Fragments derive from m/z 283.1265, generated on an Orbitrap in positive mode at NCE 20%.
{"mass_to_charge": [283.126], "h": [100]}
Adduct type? [M]+
Suggest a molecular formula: C17H19N2S+
